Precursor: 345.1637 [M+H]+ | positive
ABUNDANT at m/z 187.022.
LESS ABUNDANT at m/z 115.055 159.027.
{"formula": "C19H24N2O2S", "fragments": "187.022 C11H7OS+, 159.027 C10H7S+", "smiles": "c1cccc(-c2cscc2C(=O)N2CCC(N(C)CCO)CC2)c1", "instrument": "Bruker timsTOF Pro 2", "collision_energy": "40 eV", "ccs": "180.4"}
